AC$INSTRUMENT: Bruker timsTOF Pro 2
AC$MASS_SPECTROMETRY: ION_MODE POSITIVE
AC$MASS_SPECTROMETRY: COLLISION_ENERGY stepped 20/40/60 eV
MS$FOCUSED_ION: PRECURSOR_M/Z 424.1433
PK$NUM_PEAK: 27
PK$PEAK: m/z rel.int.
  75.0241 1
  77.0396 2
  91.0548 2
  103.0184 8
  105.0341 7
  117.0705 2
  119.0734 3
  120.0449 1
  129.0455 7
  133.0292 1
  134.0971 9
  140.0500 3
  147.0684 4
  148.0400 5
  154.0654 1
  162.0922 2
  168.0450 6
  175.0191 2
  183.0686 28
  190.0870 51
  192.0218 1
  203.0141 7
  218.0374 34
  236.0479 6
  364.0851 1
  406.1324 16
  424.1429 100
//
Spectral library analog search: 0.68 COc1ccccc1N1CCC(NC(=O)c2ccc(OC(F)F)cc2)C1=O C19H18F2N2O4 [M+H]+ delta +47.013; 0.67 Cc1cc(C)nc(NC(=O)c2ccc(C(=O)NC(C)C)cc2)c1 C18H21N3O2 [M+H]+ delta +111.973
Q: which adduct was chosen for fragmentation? [M+H]+
Neutral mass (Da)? 423.1350
Candidate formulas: C23H22ClN3O3 (+2.5 ppm), C18H27F2NO4S2 (+2.5 ppm), C15H23ClF5N3O3 (+2.9 ppm); 190 CHNOPSFCl formulas within 10 ppm
Give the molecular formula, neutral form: C23H22ClN3O3
What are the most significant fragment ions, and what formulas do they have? 406.1324 C23H21ClN3O2+, 218.0374 C12H9ClNO+, 190.0870 C11H12NO2+
Structural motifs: amide; methoxy; benzene ring; pyridine; aryl chloride
Propose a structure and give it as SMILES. c1cc(-c2ccc(NC(=O)c3ccc(C(=O)NC(C)C)cc3)nc2)cc(Cl)c1OC
